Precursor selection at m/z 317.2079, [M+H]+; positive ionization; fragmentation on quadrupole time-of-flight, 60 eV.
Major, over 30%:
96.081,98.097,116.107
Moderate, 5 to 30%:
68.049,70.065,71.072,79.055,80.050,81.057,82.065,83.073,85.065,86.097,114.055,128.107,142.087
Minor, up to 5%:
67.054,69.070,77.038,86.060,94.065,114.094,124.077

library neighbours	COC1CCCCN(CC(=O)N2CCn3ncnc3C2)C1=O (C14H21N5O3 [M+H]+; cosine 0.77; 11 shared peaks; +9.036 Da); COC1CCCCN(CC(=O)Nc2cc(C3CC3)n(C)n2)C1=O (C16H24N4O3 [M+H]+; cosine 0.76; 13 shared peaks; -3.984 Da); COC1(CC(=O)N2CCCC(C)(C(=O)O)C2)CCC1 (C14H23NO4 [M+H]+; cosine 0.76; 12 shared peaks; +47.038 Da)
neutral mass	316.1998
formula	C15H28N2O5
smiles	COC1CCCCN(CC(=O)N(C)CC(C)(CO)CO)C1=O
